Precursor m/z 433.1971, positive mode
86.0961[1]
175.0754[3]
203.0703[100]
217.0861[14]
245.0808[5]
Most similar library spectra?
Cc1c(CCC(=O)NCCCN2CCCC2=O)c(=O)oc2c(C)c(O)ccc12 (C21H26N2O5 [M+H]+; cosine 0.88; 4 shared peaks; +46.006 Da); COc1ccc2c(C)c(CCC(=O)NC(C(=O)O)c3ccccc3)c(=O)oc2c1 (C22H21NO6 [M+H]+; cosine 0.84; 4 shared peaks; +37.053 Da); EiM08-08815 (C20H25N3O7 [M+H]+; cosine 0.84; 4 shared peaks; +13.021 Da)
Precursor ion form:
[M+H]+
State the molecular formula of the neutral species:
C22H28N2O7
Which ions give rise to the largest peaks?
245.0808 C14H13O4+, 217.0861 C13H13O3+, 203.0703 C12H11O3+
Superclass/class:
Organic acids and derivatives / Carboxylic acids and derivatives
Any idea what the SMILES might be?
Cc1c(CCC(=O)NCC(=O)NC(CC(C)C)C(=O)O)c(=O)oc2c(C)c(O)ccc12
Known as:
EiM07-28458
Instrument:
Orbitrap ID-X
CE:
NCE 60
